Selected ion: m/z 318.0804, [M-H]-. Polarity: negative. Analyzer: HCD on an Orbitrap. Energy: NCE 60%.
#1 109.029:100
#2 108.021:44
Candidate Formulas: C14H19F2NOS2 (+0.2 ppm), C16H17NO4S (-0.5 ppm), C9H23ClN3O3PS (-3.0 ppm), C9H14FN7O3S (+4.4 ppm); 31 CHNOPSFCl formulas within 5 ppm
Formula: C16H17NO4S
Fragments: 109.029 C6H5O2-, 108.021 C6H4O2-
Rdbe: 9
Smiles: CN(CC1COc2ccccc2O1)C(C(=O)O)c1ccsc1
